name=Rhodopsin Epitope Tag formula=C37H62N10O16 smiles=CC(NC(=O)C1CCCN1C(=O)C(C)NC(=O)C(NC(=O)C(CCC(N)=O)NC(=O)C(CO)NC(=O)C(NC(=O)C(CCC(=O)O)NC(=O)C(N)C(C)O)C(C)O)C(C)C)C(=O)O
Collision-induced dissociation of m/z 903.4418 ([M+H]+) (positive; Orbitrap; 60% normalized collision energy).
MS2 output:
84.0442 -> 999 C4H6NO+
74.0599 -> 904 C3H8NO+
203.1029 -> 782 C8H15N2O4+
140.0705 -> 625 C7H10NO2+
101.0707 -> 514 C4H9N2O+
70.0649 -> 500 C4H8N+
102.0549 -> 396 C4H8NO2+
60.0443 -> 356 C2H6NO+
